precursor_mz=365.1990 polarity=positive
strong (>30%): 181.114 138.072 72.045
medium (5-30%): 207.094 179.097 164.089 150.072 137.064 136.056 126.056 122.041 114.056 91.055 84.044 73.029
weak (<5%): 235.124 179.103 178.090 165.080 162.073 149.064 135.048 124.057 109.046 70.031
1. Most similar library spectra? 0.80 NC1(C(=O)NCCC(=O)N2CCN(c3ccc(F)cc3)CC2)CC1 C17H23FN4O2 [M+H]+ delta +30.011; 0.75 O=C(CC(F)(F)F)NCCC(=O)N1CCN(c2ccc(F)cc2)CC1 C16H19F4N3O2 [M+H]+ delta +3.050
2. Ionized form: [M+H]+
3. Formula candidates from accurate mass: C19H29N2O3P (+0.4 ppm), C18H25FN4O3 (+1.8 ppm), C18H28ClF3N2 (+6.6 ppm); 47 CHNOPSFCl formulas within 10 ppm
4. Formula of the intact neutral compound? C18H25FN4O3
5. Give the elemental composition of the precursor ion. C18H26FN4O3+
6. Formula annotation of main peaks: 207.094 C11H12FN2O+; 181.114 C10H14FN2+; 164.089 C10H11FN+; 150.072 C9H9FN+; 138.072 C8H9FN+; 136.056 C8H7FN+; 114.056 C5H8NO2+; 72.045 C3H6NO+
7. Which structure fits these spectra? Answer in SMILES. CC(=O)NCCC(=O)NCCC(=O)N1CCN(c2ccc(F)cc2)CC1
8. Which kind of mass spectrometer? Bruker timsTOF Pro 2
9. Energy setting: 60 eV
10. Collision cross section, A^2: 191.7
